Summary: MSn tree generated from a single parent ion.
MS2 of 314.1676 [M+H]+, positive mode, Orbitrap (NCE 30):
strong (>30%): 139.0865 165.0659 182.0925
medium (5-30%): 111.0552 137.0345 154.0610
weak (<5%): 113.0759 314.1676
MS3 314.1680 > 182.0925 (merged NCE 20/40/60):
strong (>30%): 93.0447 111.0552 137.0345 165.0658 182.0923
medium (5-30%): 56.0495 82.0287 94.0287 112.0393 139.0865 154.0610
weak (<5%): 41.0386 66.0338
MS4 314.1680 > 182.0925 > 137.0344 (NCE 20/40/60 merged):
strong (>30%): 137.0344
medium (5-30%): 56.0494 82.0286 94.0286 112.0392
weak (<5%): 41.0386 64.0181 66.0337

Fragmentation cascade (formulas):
C15H22F2N3O2+ -(C7H10F2)-> C8H12N3O2+ -(C2H7N)-> C6H5N2O2+
Formula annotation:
C15H21F2N3O2
Compound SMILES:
CCOc1cccc(NC(=O)NC2(C)CCC(F)(F)CC2)n1
